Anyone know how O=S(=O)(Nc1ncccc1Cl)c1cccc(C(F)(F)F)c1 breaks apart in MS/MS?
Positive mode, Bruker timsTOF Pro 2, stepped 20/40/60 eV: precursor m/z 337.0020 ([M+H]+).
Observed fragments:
   peak_mz          I Annotation
--------------------------------
   93.0451        202    C5H5N2+
  101.0032        202
  128.0141       1000
  145.0264        140    C7H4F3+
  173.0323         23
  208.9885         34 C7H4F3O2S+
  271.0248         78
  318.9923         28 C12H7ClF3N2OS+
  337.0027        739 C12H9ClF3N2O2S+
